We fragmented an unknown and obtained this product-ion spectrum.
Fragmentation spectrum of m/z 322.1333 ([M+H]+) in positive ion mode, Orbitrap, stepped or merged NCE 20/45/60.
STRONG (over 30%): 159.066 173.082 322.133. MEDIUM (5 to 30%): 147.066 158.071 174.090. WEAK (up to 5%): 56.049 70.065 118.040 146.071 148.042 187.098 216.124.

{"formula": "C14H19N5O2S", "smiles": "C1C(CN(C)S(=O)(=O)C2CC2)CN1c1ncnc2[nH]ccc12"}
